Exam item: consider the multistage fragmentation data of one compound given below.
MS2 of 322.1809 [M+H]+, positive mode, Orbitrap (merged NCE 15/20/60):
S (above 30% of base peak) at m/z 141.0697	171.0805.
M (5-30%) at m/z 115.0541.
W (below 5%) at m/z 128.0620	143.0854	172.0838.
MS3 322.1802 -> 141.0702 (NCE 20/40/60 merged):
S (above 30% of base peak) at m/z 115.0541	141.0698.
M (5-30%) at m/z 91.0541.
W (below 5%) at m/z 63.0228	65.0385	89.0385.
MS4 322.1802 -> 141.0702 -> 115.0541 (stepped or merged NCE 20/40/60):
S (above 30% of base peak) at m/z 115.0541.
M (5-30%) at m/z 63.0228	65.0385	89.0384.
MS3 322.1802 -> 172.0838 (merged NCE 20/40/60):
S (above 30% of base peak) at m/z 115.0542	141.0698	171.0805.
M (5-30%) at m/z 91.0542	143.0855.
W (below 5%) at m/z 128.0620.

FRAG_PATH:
C21H24NO2+ -(C10H15NO2)-> C11H9+ -(C2H2)-> C9H7+
State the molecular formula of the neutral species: C21H23NO2. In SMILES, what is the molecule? COc1ccc(CCNCc2c(OC)ccc3ccccc23)cc1.
